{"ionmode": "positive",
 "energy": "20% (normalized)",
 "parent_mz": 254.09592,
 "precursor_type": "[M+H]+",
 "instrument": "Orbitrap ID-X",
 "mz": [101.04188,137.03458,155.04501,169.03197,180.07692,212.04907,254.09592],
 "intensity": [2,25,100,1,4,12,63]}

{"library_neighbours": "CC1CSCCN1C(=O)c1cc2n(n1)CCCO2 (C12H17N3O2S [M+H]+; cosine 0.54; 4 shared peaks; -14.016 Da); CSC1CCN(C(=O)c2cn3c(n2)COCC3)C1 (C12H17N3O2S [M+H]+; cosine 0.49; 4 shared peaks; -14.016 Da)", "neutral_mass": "253.0885", "formula": "C11H15N3O2S", "groups": "amide, thioether, pyrazole", "smiles": "CC1CSCCN1C(=O)c1cc2n(n1)CCO2"}
